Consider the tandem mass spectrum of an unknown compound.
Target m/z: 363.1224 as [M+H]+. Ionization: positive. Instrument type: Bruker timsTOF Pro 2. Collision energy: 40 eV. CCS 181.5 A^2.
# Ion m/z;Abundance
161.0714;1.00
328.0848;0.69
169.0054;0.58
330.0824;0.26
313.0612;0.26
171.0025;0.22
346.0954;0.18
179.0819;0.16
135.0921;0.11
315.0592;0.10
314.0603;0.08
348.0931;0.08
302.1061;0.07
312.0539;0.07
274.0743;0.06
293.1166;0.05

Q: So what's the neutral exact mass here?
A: 362.1146
Q: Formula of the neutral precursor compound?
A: C17H19ClN4O3
Q: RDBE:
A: 10
Q: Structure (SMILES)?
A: COc1cc(Cl)ccc1C(=O)NCC1CCn2ncc(C(N)=O)c2C1
